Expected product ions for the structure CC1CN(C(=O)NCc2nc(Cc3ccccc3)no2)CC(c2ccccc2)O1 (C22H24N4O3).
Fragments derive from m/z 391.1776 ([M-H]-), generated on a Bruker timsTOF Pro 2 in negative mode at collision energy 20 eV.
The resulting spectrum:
391.178 100
274.120 88
97.005 85
176.108 55
132.082 21
214.061 21
119.050 18
219.113 7
99.021 6
71.026 5
275.130 3
271.122 3
Collision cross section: 202.2
